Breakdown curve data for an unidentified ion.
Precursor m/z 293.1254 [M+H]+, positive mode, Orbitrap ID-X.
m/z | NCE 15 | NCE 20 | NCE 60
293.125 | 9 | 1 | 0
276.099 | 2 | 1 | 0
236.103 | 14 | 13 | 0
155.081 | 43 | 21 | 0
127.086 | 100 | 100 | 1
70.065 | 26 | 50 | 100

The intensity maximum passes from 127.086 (C6H11N2O+) at low energy to 70.065 (C4H8N+) at high energy.
Top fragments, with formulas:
236.103 C11H14N3O3+; 155.081 C7H11N2O2+; 127.086 C6H11N2O+; 70.065 C4H8N+
Anyone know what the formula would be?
C13H16N4O4
Identify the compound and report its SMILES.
c1cc(NC(=O)C2CCCN2C(=O)CN)ccc1[N+](=O)[O-]
